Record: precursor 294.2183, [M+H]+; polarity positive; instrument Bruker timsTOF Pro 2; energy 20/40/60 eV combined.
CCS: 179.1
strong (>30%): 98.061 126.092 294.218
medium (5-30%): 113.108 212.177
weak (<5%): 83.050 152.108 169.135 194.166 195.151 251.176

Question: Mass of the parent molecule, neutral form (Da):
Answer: 293.2103
Question: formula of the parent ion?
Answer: C16H28N3O2+
Question: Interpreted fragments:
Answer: 126.092 C7H12NO+; 113.108 C6H13N2+; 98.061 C5H8NO+
Question: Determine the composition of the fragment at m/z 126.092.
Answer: C7H12NO+
Question: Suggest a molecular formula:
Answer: C16H27N3O2
Question: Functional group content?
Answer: amide; tertiary amine; piperazine
Question: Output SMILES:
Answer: CC1CC1C(=O)N1CCN(CCNC(=O)C2CCC2)CC1
